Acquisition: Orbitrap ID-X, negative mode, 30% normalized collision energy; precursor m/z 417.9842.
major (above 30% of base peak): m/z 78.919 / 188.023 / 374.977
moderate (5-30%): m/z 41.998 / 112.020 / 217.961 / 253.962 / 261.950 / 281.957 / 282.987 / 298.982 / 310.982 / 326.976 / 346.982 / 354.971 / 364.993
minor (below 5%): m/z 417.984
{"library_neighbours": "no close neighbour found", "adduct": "[M-H]-", "formula": "C17H11BrFN3O4", "fragments": "374.977 C16H9BrFN2O3-; 188.023 C9H4N2O3-; 78.919 Br-", "neutral_losses": "CHNO (isocyanic acid) to 374.977", "diagnostic_ions": "78.919 = bromide", "groups": "imide, benzene ring, aryl fluoride, aryl bromide", "name": "Ranirestat", "smiles": "O=C1CC2(C(=O)N1)C(=O)N(Cc1ccc(Br)cc1F)C(=O)c1cccn12"}
